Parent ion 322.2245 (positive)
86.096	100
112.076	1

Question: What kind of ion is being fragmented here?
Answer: [M+H]+
Question: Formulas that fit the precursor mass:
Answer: C13H28FN5O3 (-1.2 ppm), C16H27N5O2 (+2.3 ppm), C14H32N3O3P (-2.8 ppm), C15H32ClN3O2 (-3.4 ppm), C11H25F2N9 (-8.9 ppm); 10 CHNOPSFCl formulas within 10 ppm
Question: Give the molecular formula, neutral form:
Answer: C16H27N5O2
Question: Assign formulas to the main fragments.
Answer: 86.096 C5H12N+
Question: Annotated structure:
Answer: CCN(CC)CC(=O)N1CCN(Cc2noc(C3CC3)n2)CC1
Question: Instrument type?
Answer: Bruker timsTOF Pro 2
Question: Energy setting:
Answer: 40 eV
Question: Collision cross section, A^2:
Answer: 185.9
